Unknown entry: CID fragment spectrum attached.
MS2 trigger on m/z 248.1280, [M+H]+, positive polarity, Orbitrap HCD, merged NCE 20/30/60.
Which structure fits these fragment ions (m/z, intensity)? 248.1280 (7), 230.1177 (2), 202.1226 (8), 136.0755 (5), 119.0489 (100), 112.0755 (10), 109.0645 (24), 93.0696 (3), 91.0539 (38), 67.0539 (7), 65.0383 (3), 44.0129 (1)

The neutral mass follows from [M+H]+ as 248.1280 - 1.0073 = 247.1207 Da.
Within 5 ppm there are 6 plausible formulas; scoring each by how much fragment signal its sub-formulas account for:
C14H17NO3 -0.5 ppm, 100%
C7H17N7OS -3.3 ppm, 44%
C8H18N5O2P +3.7 ppm, 45%
Result: C14H17NO3 explains the most MS/MS signal at -0.5 ppm, RDBE 7.
What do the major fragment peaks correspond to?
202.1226 C13H16NO+, loss of formic acid (or H2O + CO) (CH2O2)
136.0755 C8H10NO+, loss of C6H8O2
119.0489 C8H7O+, loss of C6H11NO2
112.0755 C6H10NO+, loss of C8H8O2
93.0696 C7H9+, loss of C7H9NO3
91.0539 C7H7+, loss of C7H11NO3
67.0539 C5H7+, loss of C9H11NO3
Verdict: 3-(3-methylbenzamido)cyclopentane-1-carboxylic acid, formula C14H17NO3, SMILES Cc1cccc(C(=O)NC2CCC(C(=O)O)C2)c1.
